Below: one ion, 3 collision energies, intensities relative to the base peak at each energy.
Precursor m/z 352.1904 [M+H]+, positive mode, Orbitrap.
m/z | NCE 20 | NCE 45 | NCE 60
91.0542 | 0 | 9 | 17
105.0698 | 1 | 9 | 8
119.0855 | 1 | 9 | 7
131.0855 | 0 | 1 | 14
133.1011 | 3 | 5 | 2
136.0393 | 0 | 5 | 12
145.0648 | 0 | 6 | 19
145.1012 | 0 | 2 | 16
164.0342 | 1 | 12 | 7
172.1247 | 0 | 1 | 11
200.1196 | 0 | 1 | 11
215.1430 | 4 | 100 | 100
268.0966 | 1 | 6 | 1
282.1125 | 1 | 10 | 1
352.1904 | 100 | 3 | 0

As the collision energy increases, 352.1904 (C22H26NO3+) gives way to 215.1430 (C15H19O+) as the dominant ion.
Product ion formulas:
215.1430 C15H19O+; 200.1196 C14H16O+; 172.1247 C13H16+; 164.0342 C8H6NO3+; 145.1012 C11H13+; 145.0648 C10H9O+; 136.0393 C7H6NO2+; 131.0855 C10H11+
What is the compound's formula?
C22H25NO3
Assigned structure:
CC1(C)CCC(C)(C)c2cc(C(=O)Nc3ccc(C(=O)O)cc3)ccc21
Proper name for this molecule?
4-{[(5,5,8,8-Tetramethyl-5,6,7,8-tetrahydronaphthalen-2-yl)carbonyl]amino}benzoic acid
